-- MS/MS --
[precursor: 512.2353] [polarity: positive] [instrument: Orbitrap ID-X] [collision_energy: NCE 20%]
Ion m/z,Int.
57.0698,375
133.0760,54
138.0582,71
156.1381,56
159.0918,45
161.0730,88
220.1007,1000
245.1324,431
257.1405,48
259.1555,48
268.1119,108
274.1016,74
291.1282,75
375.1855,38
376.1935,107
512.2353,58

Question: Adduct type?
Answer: [M+H]+
Question: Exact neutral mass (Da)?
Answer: 511.2287
Question: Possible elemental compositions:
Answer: C23H37N5O4S2 (-1.3 ppm), C21H37NO13 (+3.0 ppm), C23H34FN5O5S (+3.0 ppm), C39H29N (-3.9 ppm); 136 CHNOPSFCl formulas within 5 ppm
Question: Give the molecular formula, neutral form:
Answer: C23H37N5O4S2
Question: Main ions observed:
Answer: 375.1855 C19H27N4O2S+; 291.1282 C14H19N4OS+; 274.1016 C14H16N3OS+; 138.0582 C4H12NO2S+; 57.0698 C4H9+
Question: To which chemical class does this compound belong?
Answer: Benzenoids / Benzene and substituted derivatives
Question: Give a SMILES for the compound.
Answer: CCNCCS(=O)(=O)NCC1(c2ccccc2)SC(NC(=O)C(C)(C)C)=NN1C(=O)C(C)(C)C
Question: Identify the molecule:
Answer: Litronesib
